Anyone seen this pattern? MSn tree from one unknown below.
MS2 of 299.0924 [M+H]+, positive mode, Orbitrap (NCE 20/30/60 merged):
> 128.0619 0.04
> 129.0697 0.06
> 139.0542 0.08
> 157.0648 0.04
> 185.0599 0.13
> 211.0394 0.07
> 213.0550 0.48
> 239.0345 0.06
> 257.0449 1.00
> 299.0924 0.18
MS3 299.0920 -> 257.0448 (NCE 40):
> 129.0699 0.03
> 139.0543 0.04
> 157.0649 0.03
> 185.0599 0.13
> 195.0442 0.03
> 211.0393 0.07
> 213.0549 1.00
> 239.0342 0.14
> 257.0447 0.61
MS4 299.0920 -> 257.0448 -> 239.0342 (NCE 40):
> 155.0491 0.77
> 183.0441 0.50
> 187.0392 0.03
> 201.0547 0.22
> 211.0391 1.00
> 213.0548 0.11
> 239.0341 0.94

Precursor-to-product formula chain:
C17H15O5+ -(C3H6)-> C14H9O5+ -(H2O)-> C14H7O4+
Formula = C17H14O5
Class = Organoheterocyclic compounds > Benzopyrans > 1-benzopyrans
Smiles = CC(C)Oc1ccc2c(=O)c3cc(C(=O)O)ccc3oc2c1
